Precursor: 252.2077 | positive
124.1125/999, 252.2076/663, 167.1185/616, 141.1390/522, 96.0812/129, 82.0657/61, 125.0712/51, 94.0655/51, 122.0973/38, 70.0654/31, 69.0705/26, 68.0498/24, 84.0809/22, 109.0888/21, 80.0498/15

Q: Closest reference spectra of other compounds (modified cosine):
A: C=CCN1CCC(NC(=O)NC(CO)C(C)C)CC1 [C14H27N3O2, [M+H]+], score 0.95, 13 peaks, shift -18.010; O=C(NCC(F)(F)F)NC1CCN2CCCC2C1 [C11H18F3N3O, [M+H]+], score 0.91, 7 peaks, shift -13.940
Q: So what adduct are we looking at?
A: [M+H]+
Q: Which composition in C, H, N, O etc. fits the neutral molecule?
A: C14H25N3O
Q: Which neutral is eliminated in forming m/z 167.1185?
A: C5H11N
Q: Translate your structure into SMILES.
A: C=CCN1CCC(NC(=O)NC2CCCC2)CC1
Q: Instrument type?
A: Bruker timsTOF Pro 2
Q: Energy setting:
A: 20/40/60 eV combined
Q: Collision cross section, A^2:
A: 162.7
